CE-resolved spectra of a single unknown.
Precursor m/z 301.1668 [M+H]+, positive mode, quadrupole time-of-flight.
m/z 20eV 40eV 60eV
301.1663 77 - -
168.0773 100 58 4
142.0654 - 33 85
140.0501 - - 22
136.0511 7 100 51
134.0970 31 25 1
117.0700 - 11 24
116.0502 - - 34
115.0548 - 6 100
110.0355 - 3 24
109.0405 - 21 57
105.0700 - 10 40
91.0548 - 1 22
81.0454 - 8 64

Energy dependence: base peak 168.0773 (C7H10N3O2+) at low CE -> 115.0548 (C9H7+) at high CE.
Label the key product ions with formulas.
168.0773 C7H10N3O2+; 142.0654 C10H8N+; 140.0501 C10H6N+; 136.0511 C6H6N3O+; 134.0970 C9H12N+; 117.0700 C9H9+; 116.0502 C8H6N+; 115.0548 C9H7+
Identify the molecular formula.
C16H20N4O2
Enter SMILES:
COCCn1cc(NC(=O)N2CCc3ccccc3C2)cn1
State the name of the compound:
N-[1-(2-methoxyethyl)-1H-pyrazol-4-yl]-1,2,3,4-tetrahydroisoquinoline-2-carboxamide
